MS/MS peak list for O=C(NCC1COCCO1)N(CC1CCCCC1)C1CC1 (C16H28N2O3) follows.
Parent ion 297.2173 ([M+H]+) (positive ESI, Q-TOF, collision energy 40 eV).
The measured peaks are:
Strong (above 30% of base peak): m/z 97.102, 154.160
Medium (5-30%): m/z 95.086, 99.045
Weak (below 5%): m/z 98.060, 180.139
